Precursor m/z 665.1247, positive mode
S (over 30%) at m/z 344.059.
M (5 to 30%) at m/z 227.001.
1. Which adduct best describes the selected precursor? [2M+Na]+
2. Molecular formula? C16H11N5OS
3. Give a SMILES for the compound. Cc1ccccc1-c1nnc(Sc2ccc3nccnc3n2)o1
4. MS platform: Bruker timsTOF Pro 2
5. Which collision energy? 20/40/60 eV combined
6. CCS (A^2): 236.3
